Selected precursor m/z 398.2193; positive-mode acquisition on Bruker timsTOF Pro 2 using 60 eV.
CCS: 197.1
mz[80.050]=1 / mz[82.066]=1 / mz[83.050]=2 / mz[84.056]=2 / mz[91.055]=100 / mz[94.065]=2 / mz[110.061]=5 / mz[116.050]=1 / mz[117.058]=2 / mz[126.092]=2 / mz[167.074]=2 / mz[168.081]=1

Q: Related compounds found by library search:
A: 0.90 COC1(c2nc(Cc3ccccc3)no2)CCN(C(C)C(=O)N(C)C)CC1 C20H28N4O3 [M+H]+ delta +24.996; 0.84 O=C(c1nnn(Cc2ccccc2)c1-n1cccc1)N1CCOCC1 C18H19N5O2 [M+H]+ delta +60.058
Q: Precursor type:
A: [M+H]+
Q: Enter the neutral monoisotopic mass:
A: 397.2114
Q: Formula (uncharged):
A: C21H27N5O3
Q: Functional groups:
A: methoxy; tertiary amine; benzene ring; piperidine
Q: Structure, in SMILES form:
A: CCCc1nc(CN2CCC(OC)(c3nc(Cc4ccccc4)no3)CC2)no1
